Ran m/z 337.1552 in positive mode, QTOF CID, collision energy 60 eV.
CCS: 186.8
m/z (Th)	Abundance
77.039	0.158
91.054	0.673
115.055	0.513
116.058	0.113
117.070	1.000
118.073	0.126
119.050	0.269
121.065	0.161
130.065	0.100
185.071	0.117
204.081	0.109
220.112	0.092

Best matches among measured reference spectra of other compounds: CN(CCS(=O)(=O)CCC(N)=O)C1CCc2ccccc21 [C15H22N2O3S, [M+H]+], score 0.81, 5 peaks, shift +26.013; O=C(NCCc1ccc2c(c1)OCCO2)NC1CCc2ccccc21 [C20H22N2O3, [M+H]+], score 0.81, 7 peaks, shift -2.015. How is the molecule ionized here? [M+H]+. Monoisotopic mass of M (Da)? 336.1474. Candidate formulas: C20H20N2O3 (+1.6 ppm), C18H22F2N2S (+2.2 ppm), C10H18F6N6 (-5.3 ppm), C15H20F4N2O2 (+5.5 ppm), C20H20F4 (-6.5 ppm); 51 CHNOPSFCl formulas within 10 ppm. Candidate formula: C20H20N2O3. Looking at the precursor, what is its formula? C20H21N2O3+. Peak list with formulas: 185.071 C11H9N2O+; 130.065 C9H8N+; 121.065 C8H9O+; 119.050 C8H7O+; 91.054 C7H7+; 77.039 C6H5+. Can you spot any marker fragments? 91.054 = benzyl/tropylium, 77.039 = phenyl. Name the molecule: (2R)-2-methoxy-N-{[5-(4-methylphenyl)-1,3-oxazol-2-yl]methyl}-2-phenylacetamide. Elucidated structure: c1cc(C)ccc1-c1cnc(CNC(=O)C(OC)c2ccccc2)o1.
